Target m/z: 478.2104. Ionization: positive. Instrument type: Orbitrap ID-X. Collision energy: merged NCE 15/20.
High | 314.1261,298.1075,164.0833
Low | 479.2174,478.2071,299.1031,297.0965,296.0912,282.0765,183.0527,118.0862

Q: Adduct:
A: [M]+
Q: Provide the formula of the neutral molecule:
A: C27H30N2O6
Q: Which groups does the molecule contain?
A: amide, methoxy, aniline nitrogen, benzene ring
Q: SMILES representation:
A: COc1ccc(CCNC(=O)COc2coc(CN3c4ccccc4CC3C)cc2=O)cc1OC
